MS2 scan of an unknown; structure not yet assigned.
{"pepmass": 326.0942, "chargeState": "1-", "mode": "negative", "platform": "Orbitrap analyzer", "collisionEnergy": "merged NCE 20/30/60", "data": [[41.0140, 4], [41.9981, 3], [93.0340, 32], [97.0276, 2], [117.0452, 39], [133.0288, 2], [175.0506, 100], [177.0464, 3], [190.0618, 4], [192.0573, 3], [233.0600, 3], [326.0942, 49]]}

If [M-H]- is correct, the neutral compound is 326.0942 + 1.0073 = 327.1015 Da.
Within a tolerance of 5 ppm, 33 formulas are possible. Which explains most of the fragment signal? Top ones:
C17H14FN3O3 -1.4 ppm, 100%
C10H11F2N9O2 +3.4 ppm, 100%
C12H17N5O4S +4.1 ppm, 100%
Both C17H14FN3O3 and C10H11F2N9O2 annotate the same product ions, yet the formula is C17H14FN3O3 (-1.4 ppm, RDBE 12).
Candidate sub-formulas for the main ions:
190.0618 C9H8N3O2-, loss of C8H5FO
93.0340 C6H5O-, loss of C11H8FN3O2
41.9981 CNO-, loss of C16H13FN2O2; cyanate
41.0140 CHN2-, loss of C16H12FNO3
Give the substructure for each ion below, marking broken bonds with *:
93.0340 *Oc1ccccc1
The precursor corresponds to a C17H14FN3O3 species with structure O=C(COc1ccccc1)Nc1nnc(Cc2ccc(F)cc2)o1.
